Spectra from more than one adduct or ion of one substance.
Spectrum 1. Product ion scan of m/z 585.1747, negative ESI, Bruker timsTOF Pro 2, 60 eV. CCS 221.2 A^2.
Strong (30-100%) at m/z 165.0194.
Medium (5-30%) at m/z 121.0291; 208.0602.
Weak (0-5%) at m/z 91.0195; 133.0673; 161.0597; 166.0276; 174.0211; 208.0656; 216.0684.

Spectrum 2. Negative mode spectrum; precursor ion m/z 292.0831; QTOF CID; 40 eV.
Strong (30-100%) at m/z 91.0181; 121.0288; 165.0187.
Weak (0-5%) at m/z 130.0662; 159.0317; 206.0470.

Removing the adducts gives 293.0910 from 585.1747 as [2M-H]-, 293.0904 from 292.0831 as [M-H]-.
- Neutral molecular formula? C14H15NO6
- Main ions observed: from the [2M-H]- precursor, 208.0602 C10H10NO4-, 121.0291 C7H5O2-
- Proposed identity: 2-[4-(1,3-dioxaindane-5-carbonyl)morpholin-2-yl]acetic acid
- Identify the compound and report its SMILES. C1(CC(=O)O)CN(C(=O)c2ccc3c(c2)OCO3)CCO1
